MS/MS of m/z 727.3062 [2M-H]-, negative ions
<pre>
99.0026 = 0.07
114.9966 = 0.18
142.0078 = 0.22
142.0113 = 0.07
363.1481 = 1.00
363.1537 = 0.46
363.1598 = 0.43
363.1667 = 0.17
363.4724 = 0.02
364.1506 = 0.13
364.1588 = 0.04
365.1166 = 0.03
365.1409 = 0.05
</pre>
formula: C17H24N4O3S
precursor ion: C34H47N8O6S2-
fragments: 142.0078 C4H4N3OS-, 99.0026 C3H3N2S-
groups: amide; thiazole
smiles: NC(=O)c1cnc(NC(=O)C2CCC(NC(=O)C3CCCC3)CC2)s1
instrument: Bruker timsTOF Pro 2
collision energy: stepped 20/40/60 eV
ccs: 266.5
